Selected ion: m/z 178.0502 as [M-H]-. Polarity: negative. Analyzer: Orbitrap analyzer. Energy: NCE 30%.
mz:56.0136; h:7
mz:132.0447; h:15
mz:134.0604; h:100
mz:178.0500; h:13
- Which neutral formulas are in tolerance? C4H10ClN5O (+0.5 ppm), C7H11F2NS (-3.1 ppm), C9H9NO3 (-4.3 ppm)
- Based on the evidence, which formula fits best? C9H9NO3
- Can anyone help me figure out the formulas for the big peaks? 134.0604 C8H8NO-; 132.0447 C8H6NO-; 56.0136 C2H2NO-
- Which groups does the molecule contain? carboxylic acid; amide; benzene ring
- Structure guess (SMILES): O=C(O)CNC(=O)c1ccccc1
- Assigned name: Hippuric acid
- Source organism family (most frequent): Hominidae
